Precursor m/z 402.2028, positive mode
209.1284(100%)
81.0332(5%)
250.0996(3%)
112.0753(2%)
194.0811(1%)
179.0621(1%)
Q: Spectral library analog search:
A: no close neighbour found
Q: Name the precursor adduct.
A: [M+H]+
Q: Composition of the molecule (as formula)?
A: C21H27N3O5
Q: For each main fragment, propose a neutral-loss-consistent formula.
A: 209.1284 C11H17N2O2+, 81.0332 C5H5O+
Q: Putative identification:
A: ETHYL 5-(3-{[(FURAN-2-YL)METHYL]CARBAMOYL}PIPERIDINE-1-CARBONYL)-2,4-DIMETHYL-1H-PYRROLE-3-CARBOXYLATE
Q: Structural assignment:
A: CCOC(=O)c1c(C)[nH]c(C(=O)N2CCCC(C(=O)NCc3ccco3)C2)c1C
Q: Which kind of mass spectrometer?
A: Orbitrap ID-X
Q: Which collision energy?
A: NCE 30
